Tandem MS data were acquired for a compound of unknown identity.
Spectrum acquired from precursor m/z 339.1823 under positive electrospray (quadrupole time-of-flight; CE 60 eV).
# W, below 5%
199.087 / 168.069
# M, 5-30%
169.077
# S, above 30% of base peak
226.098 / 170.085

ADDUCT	[M+H]+
FORMULA	C19H22N4O2
SMILES	c1cc(Nc2ccncc2)ccc1C(=O)NCC(=O)N1CCCCC1
